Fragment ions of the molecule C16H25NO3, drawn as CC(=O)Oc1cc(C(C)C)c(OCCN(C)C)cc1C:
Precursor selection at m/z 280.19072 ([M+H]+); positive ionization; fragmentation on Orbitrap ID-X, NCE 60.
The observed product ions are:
42.03365/8%
44.04929/27%
45.05713/5%
56.04916/3%
57.05703/5%
70.06475/16%
72.08041/100%
